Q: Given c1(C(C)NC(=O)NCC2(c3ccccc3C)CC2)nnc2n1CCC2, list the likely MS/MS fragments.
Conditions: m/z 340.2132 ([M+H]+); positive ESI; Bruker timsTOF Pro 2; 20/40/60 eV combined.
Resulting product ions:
82.0404: I = 0.04 | 108.0561: I = 0.08 | 110.0718: I = 0.94 | 115.0546: I = 0.03 | 117.0705: I = 0.03 | 136.0876: I = 0.97 | 153.1143: I = 0.83 | 179.0935: I = 1.00 | 340.2140: I = 0.64
